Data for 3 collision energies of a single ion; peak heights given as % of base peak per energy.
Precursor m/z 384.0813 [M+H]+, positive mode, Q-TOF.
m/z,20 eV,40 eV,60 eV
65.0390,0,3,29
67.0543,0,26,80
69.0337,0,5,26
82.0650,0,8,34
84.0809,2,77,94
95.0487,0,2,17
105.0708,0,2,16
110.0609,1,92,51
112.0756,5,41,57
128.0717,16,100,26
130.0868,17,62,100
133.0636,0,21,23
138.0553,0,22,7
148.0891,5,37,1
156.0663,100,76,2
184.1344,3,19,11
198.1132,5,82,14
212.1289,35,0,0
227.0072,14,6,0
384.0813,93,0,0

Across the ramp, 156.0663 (C7H10NO3+) is the base peak at the low end and 130.0868 (C6H12NO2+) at the high end.
{"fragments": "227.0072 C10H12BrO+, 212.1289 C11H18NO3+, 198.1132 C10H16NO3+, 184.1344 C10H18NO2+, 156.0663 C7H10NO3+, 148.0891 C10H12O+, 138.0553 C7H8NO2+, 130.0868 C6H12NO2+", "formula": "C17H22BrNO4", "smiles": "CC(C)C(Oc1ccccc1Br)C(=O)N1CCC(C(=O)O)CC1"}
